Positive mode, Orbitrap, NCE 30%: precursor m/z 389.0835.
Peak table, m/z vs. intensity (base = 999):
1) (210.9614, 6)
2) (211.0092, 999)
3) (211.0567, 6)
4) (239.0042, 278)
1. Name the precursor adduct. [M+H]+
2. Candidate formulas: C18H17ClN4O2S (+0.4 ppm), C10H18ClF5N4O2S (+0.8 ppm), C9H17ClF4N4O6 (-2.7 ppm); 107 CHNOPSFCl formulas within 5 ppm
3. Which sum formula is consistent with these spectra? C18H17ClN4O2S
4. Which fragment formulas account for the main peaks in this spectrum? 239.0042 C10H8ClN2OS+, 211.0092 C9H8ClN2S+
5. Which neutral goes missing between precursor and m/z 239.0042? C8H10N2O
6. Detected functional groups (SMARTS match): amide, benzene ring, thiazole, aryl chloride
7. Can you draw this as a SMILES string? CC(=O)Nc1ccc(NC(=O)CN(C)c2nc3c(Cl)cccc3s2)cc1
